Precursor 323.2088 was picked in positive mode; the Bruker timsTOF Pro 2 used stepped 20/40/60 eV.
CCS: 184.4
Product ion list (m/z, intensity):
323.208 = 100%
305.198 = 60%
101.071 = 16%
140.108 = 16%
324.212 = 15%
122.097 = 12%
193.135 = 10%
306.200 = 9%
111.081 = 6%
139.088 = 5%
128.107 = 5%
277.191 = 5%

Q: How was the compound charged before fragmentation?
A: [M+H]+
Q: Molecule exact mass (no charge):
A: 322.2005
Q: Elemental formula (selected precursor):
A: C16H27N4O3+
Q: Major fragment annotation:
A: 305.198 C16H25N4O2+, 140.108 C8H14NO+, 122.097 C8H12N+
Q: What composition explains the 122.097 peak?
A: C8H12N+
Q: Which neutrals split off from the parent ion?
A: H2O (water) to 305.198
Q: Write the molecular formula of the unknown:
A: C16H26N4O3
Q: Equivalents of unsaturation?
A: 6
Q: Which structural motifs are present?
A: amide; alcohol; morpholine
Q: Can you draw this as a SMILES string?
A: CC(C)C(O)Cc1cn(CC(=O)N2CCOCC2C2CC2)nn1
Q: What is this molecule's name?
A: 1-(3-cyclopropylmorpholin-4-yl)-2-[4-(2-hydroxy-3-methylbutyl)-1H-1,2,3-triazol-1-yl]ethan-1-one
